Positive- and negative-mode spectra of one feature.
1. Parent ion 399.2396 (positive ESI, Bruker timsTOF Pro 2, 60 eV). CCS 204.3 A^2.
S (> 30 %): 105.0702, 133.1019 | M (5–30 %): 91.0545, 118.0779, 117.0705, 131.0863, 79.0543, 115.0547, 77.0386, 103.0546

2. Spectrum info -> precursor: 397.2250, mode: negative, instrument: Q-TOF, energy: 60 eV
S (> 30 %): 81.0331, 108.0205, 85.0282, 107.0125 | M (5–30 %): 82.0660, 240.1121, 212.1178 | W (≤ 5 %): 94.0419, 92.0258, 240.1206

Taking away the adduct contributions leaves 398.2323 from 399.2396 as [M+H]+; 398.2323 from 397.2250 as [M-H]-.
formula: C22H30N4O3
fragments: from the [M-H]- precursor, 108.0205 C4H2N3O-; 107.0125 C6H3O2-; 85.0282 C4H5O2-; 82.0660 C5H8N-; 81.0331 C5H5O-
smiles: CC1CN(C(=O)Nc2ccnn2Cc2ccc(C(C)C)cc2)CC2(CCOC2)O1
name: 7-methyl-N-(1-{[4-(propan-2-yl)phenyl]methyl}-1H-pyrazol-5-yl)-2,6-dioxa-9-azaspiro[4.5]decane-9-carboxamide
